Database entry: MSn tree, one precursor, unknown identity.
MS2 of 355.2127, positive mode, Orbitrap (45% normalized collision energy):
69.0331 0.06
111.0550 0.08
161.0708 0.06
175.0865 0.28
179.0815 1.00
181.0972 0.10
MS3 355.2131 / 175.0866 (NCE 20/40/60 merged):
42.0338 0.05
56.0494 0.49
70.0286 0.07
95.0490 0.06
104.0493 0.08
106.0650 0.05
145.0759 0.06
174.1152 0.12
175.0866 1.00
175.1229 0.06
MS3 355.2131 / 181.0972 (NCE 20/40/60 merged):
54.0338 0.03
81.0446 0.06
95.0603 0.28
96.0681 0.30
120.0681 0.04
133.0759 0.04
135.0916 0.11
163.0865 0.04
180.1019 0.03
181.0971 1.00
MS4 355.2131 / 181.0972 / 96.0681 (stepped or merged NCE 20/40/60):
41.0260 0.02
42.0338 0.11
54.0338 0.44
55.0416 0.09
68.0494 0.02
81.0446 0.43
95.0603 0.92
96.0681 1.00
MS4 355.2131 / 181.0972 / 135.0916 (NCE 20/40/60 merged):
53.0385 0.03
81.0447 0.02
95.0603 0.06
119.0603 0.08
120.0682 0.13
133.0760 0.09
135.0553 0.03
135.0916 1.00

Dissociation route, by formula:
C20H27N4O2+, minus C10H16N2O gives C10H11N2O+
C20H27N4O2+, minus C11H14N2 gives C9H13N2O2+, minus C4H5O2 gives C5H8N2+
C20H27N4O2+, minus C11H14N2 gives C9H13N2O2+, minus CH2O2 gives C8H11N2+
{"adduct": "[M+H]+", "formula": "C20H26N4O2", "smiles": "N1(C(=O)C2CCOC2c2nccn2C)CCCN(c2ccccc2)CC1"}
